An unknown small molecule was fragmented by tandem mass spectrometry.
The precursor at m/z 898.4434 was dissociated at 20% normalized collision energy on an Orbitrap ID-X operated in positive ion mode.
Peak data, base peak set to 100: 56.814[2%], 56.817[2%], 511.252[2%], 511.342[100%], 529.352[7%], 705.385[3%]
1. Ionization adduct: [M+NH4]+
2. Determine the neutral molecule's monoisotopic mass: 880.4093
3. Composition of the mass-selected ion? C44H68NO18+
4. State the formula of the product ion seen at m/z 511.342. C32H47O5+
5. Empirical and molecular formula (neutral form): C44H64O18
6. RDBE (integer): 13
7. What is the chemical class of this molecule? Lipids and lipid-like molecules > Prenol lipids > Terpene glycosides
8. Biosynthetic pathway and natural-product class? Terpenoids; Triterpenoids
9. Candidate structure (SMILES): CC(=O)OC1CC(C)(C(=O)O)CC2C3=CC(=O)C4C5(C)CCC(OC6OC(C(=O)O)C(O)C(O)C6OC6OC(C(=O)O)C(O)C(O)C6O)C(C)(C)C5CCC4(C)C3(C)CCC12C
10. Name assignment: 22-Acetoxyglycyrrhizin
11. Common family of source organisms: Fabaceae
